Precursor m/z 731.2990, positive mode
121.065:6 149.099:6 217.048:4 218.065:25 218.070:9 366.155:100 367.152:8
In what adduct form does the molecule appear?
[2M+H]+
Suggest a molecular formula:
C17H18F3N5O
Which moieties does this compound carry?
methoxy; benzene ring; trifluoromethyl
Structure, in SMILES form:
CCC(c1ccccc1OC)N(C)c1ccc2nnc(C(F)(F)F)n2n1
Instrument:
Bruker timsTOF Pro 2
Collision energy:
stepped 20/40/60 eV
Collision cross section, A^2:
268.6
